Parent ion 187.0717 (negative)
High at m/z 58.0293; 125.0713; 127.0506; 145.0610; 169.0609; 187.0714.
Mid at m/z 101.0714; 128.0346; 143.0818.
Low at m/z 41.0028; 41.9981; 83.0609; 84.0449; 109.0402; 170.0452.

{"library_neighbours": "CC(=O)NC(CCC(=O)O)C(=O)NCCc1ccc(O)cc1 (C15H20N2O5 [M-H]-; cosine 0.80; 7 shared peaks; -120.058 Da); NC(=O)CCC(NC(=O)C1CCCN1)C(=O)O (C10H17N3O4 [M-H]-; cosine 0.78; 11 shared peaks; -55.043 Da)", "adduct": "[M-H]-", "neutral_mass": "188.0797", "candidate_formulas": "C8H13FN2S (+3.3 ppm), C7H12N2O4 (-3.9 ppm)", "formula": "C7H12N2O4", "rdbe": "3", "class": "Organic acids and derivatives > Carboxylic acids and derivatives > Amino acids, peptides, and analogues", "np_class": "Amino acids and Peptides; Small peptides", "smiles": "CC(=O)NC(CCC(N)=O)C(=O)O", "name": "N-Acetyl-L-glutamine", "instrument": "Orbitrap ID-X", "collision_energy": "20% (normalized)"}
